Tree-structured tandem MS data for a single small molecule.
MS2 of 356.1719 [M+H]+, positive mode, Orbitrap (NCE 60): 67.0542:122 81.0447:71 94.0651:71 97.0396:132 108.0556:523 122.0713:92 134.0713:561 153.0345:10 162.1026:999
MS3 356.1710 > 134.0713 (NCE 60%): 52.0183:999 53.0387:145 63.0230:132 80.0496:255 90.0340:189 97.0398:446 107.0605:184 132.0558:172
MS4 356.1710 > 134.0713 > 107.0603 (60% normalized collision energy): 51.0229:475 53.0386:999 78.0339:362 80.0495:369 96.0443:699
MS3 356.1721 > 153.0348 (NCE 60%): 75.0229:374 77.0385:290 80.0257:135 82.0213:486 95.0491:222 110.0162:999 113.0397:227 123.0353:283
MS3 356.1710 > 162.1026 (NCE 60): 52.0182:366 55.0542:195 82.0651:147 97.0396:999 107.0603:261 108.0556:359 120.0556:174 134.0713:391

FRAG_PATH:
C18H22N5O3+ -(C11H14N2O3)-> C7H8N3+ -(CHN)-> C6H7N2+
C18H22N5O3+ -(C9H10N2O3)-> C9H12N3+
{"formula": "C18H21N5O3", "smiles": "COC(=O)Nc1ccc(NC(=O)C2CCCN(c3cnccn3)C2)cc1"}
